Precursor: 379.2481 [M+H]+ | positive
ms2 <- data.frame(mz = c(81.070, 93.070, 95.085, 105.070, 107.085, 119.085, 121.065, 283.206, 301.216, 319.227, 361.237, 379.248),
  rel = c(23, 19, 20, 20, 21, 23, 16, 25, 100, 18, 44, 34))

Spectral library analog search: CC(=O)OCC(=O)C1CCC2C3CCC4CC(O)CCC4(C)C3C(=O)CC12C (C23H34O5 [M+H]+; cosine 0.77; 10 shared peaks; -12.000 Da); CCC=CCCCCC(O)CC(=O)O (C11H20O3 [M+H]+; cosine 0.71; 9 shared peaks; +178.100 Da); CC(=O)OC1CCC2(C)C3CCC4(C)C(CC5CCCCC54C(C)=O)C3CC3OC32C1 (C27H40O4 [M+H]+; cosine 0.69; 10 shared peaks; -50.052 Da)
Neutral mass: 378.2406
Possible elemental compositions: C22H34O5 (+0.5 ppm), C15H34N6O3S (-1.3 ppm), C23H38S2 (-1.8 ppm), C23H35FOS (+4.1 ppm), C20H39FOS2 (-4.8 ppm); 17 CHNOPSFCl formulas within 5 ppm
Which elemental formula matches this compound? C22H34O5
Neutral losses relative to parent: H2O (water) to 361.237
rdbe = 6
In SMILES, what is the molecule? C1(C)CCC2(C)C(COC(C)=O)=CC(=O)CC2C1(C)CCC(C)CC(=O)O
Instrument: Orbitrap ID-X
Collision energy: stepped or merged NCE 20/30/60
